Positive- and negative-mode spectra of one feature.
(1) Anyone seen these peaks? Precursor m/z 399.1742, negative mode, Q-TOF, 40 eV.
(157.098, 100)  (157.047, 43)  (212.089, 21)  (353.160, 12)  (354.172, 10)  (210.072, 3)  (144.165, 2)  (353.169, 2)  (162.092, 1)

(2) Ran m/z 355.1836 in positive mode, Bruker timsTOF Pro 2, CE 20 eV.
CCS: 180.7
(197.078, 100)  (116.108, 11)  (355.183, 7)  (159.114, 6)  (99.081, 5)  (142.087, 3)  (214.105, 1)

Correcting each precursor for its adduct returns 354.1760 from 399.1742 as [M+HCOO]-; 354.1763 from 355.1836 as [M+H]+.
formula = C18H24F2N2O3
fragments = from the [M+H]+ precursor, 197.078 C11H11F2O+, 159.114 C7H15N2O2+, 116.108 C6H14NO+, 99.081 C6H11O+
smiles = O=C(NCC1CCOCC1)NC1CCCc2cc(OC(F)F)ccc21
name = 3-[6-(difluoromethoxy)-1,2,3,4-tetrahydronaphthalen-1-yl]-1-[(oxan-4-yl)methyl]urea
